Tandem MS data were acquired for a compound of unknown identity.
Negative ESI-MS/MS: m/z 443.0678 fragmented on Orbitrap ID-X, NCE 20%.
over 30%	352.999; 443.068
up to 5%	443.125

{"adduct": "[M-H]-", "neutral_mass": "444.0756", "fragments": "352.999 C17H7Cl2N4O-", "formula": "C21H18Cl2N4O3", "rdbe": "14", "smiles": "COCC(C)OC(=O)c1c(N)n(-c2cc(Cl)cc(Cl)c2)c2nc3ccccc3nc12", "name": "2-methoxy-1-methylethyl 2-amino-1-(3,5-dichlorophenyl)-1H-pyrrolo[2,3-b]quinoxaline-3-carboxylate"}
